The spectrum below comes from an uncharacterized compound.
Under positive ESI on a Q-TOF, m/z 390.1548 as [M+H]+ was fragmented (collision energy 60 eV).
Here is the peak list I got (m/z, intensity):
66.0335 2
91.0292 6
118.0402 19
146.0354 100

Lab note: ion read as [M+H]+, so M = 390.1548 - 1.0073 = 389.1475 Da.
102 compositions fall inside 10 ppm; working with C19H18F3N5O (+3.0 ppm; RDBE 12).
Working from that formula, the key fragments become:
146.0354 C7H4N3O+, loss of C12H15F3N2
118.0402 C6H4N3+, loss of C13H15F3N2O
91.0292 C5H3N2+, loss of C14H16F3N3O
Structural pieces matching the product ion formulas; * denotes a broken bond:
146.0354 *C(=O)c1cnn2cccnc12
118.0402 *c1cnn2cccnc12
All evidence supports C19H18F3N5O with the connectivity O=C(c1cnn2cccnc12)N1CCN(Cc2cccc(C(F)(F)F)c2)CC1.
